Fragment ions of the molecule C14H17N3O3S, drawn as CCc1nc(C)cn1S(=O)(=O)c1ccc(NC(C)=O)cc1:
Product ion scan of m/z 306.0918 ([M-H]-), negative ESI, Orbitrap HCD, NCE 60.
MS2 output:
149.0478 : 30 | 134.0243 : 27 | 133.0529 : 100 (C8H7NO-) | 122.0244 : 24 | 118.0295 : 6 (C7H4NO-) | 94.0294 : 10 | 92.0501 : 17 (C6H6N-) | 91.0423 : 7 (C6H5N-)
